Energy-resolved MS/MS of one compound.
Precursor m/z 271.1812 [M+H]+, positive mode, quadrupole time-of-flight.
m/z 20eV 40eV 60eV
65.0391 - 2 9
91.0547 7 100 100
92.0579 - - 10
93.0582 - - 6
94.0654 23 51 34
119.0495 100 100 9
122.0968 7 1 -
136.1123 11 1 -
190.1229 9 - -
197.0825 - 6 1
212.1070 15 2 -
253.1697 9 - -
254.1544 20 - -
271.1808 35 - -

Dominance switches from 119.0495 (C8H7O+) to 91.0547 (C7H7+) across the collision energy range.
1. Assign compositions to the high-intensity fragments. 254.1544 C17H20NO+; 136.1123 C9H14N+; 119.0495 C8H7O+; 94.0654 C6H8N+; 91.0547 C7H7+
2. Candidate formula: C17H22N2O
3. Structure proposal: Cc1cccc(C(=O)NC(C)CCc2cccn2C)c1
4. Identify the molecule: 3-methyl-N-[4-(1-methyl-1H-pyrrol-2-yl)butan-2-yl]benzamide
